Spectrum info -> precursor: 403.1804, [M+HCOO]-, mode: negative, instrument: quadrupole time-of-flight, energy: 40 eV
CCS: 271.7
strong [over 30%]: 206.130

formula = C19H23FN4O2
fragments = 206.130 C11H16N3O-
smiles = C(CCC)(NC(=O)NCc1ccc(F)cc1)C(=O)NCc1cccnc1
